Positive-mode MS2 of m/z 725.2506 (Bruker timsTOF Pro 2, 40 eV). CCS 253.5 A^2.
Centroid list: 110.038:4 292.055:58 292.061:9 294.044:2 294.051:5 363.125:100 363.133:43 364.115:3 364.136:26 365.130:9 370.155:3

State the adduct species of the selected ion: [2M+H]+. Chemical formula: C20H18N4OS. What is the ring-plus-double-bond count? 14. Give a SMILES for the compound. O=C(CSc1nc2ccccc2c2nc3ccccc3n12)N1CCCC1.
